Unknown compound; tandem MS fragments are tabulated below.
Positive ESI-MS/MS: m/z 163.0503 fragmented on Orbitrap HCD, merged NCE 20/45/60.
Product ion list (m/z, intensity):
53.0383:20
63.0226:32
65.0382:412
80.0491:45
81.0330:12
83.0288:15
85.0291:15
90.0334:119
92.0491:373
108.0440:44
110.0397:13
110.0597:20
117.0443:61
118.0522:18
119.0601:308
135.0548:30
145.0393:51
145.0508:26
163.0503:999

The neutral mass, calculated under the [M+H]+ assumption, is 163.0503 - 1.0073 = 162.0430 Da.
One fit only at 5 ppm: C8H6N2O2 (error +0.6 ppm, ring plus double bond equivalents 7).
Which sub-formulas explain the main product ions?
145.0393 C8H5N2O+, loss of water (H2O)
119.0601 C7H7N2+, loss of carbon dioxide (CO2)
117.0443 C7H5N2+, loss of formic acid (or H2O + CO) (CH2O2)
This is 1H-Indazole-6-carboxylic acid (C8H6N2O2): O=C(O)c1ccc2cn[nH]c2c1
